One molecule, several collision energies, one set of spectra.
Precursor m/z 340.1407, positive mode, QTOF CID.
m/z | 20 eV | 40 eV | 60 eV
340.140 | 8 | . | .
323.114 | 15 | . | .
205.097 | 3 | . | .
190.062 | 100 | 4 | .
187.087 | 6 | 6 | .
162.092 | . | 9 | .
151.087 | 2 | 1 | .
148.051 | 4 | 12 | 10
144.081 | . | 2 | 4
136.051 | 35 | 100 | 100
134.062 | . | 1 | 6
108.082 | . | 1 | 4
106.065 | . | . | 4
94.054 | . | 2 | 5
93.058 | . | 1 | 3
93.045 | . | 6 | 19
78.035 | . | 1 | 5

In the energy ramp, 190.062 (C9H8N3O2+) starts as the base peak and 136.051 (C6H6N3O+) ends as it.
1. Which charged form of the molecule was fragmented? [M+H]+
2. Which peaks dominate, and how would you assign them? 323.114 C17H15N4O3+; 190.062 C9H8N3O2+; 148.051 C7H6N3O+; 136.051 C6H6N3O+
3. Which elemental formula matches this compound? C17H17N5O3
4. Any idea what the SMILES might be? Cc1cc(C(N)=O)ccc1NC(=O)CCn1nc2ccccn2c1=O
